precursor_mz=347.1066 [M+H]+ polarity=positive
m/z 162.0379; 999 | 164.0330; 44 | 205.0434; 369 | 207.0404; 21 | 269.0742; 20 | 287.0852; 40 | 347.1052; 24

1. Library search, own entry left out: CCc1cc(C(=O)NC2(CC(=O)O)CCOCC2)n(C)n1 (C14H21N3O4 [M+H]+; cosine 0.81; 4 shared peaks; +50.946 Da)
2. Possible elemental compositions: C17H18N2O4S (+1.7 ppm), C12H19ClN6O2S (+4.2 ppm), C8H17F3N8S2 (+6.8 ppm), C14H28Cl2OS2 (+10.0 ppm); 93 CHNOPSFCl formulas within 10 ppm
3. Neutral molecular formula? C17H18N2O4S
4. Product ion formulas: 287.0852 C15H15N2O2S+; 205.0434 C10H9N2OS+; 162.0379 C9H8NS+
5. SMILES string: C1COCCC1(CC(=O)O)NC(=O)c1cc(-c2ccccc2)ns1
6. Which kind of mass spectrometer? Bruker timsTOF Pro 2
7. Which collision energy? 40 eV
8. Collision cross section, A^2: 184.6
